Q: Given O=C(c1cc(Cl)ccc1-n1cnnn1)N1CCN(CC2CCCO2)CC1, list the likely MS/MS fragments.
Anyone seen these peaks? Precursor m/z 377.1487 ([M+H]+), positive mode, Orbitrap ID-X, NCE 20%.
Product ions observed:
ProductMz	Relative intensity	label
85.065	76	C5H9O+
128.107	223	C7H14NO+
154.123	113	C9H16NO+
169.134	32	C9H17N2O+
171.149	255	C9H19N2O+
179.001	51
181.016	44
197.011	30
222.043	1000
248.059	169
349.142	77
377.148	68	C17H22ClN6O2+
